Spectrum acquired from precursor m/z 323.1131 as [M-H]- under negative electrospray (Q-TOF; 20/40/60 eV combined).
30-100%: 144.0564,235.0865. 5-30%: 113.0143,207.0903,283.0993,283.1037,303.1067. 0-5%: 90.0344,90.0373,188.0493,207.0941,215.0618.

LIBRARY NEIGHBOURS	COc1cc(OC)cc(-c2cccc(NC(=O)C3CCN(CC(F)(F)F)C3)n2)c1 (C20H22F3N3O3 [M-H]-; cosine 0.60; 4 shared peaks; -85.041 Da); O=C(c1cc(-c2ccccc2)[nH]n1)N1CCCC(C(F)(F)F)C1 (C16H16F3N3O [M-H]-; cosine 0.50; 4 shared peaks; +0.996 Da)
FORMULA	C15H15F3N4O
FRAGMENTS	303.1067 C15H13F2N4O-; 283.0993 C15H12FN4O-; 144.0564 C8H6N3-
SMILES	O=C(Cn1cc(-c2ccccc2)nn1)N(CC(F)(F)F)C1CC1
NAME	N-cyclopropyl-2-(4-phenyl-1H-1,2,3-triazol-1-yl)-N-(2,2,2-trifluoroethyl)acetamide
